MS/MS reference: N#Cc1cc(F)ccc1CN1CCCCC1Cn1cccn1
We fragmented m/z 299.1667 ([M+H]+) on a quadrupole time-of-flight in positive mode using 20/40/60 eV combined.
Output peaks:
107.0295 13 C7H4F+
134.0404 100 C8H5FN+
177.0828 10 C10H10FN2+
203.0987 2 C12H12FN2+
231.1298 72 C14H16FN2+
299.1674 23 C17H20FN4+
Collision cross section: 164.4
